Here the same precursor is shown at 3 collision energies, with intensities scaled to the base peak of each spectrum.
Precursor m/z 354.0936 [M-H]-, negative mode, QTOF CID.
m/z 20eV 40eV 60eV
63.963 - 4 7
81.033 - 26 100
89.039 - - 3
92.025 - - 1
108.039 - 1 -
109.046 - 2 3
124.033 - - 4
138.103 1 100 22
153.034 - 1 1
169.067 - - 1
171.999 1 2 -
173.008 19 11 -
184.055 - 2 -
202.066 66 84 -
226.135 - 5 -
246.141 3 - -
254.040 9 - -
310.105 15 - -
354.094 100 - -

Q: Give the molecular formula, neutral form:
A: C15H18FN3O4S
Q: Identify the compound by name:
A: 3-[(1-tert-butyl-1H-pyrazol-4-yl)sulfamoyl]-5-fluoro-4-methylbenzoic acid
Q: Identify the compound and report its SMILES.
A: CC(C)(C)n1cc(NS(=O)(=O)c2cc(C(=O)O)cc(F)c2C)cn1
